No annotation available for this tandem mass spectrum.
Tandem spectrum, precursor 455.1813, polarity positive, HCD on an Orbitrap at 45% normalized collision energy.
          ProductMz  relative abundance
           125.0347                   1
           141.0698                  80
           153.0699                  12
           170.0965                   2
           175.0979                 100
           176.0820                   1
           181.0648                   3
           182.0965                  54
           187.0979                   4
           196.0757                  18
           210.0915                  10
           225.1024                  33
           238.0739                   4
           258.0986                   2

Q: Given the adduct [M+H]+, what is the neutral mass? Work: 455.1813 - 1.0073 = 454.1740 Da.
For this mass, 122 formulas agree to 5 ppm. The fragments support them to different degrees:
C20H31ClN6S2 0.0 ppm, 100%
C20H22F4N6O2 0.0 ppm, 100%
C25H22N6O3 -2.9 ppm, 100%
Rather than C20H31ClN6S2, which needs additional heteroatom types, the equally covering C25H22N6O3 is selected (-2.9 ppm, RDBE 18).
Annotated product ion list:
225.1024 C14H13N2O+, loss of C11H10N4O2
196.0757 C13H10NO+, loss of C12H13N5O2
182.0965 C13H12N+, loss of C12H11N5O3
175.0979 C9H11N4+, loss of C16H12N2O3
141.0698 C11H9+, loss of C14H14N6O3
Solution: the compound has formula C25H22N6O3 and SMILES Cc1nc(-c2ccc(NC(=O)CN3C(=O)NC(C)(c4ccc5ccccc5c4)C3=O)cc2)n[nH]1.
